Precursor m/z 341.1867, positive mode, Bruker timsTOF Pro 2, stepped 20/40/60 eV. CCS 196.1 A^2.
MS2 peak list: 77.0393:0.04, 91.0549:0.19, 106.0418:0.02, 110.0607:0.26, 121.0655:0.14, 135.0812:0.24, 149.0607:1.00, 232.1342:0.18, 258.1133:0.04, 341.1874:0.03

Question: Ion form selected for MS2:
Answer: [M+H]+
Question: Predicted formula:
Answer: C20H24N2O3
Question: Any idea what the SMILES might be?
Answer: COc1cc(C(=O)N2CCC(Oc3ccncc3C)CC2)ccc1C
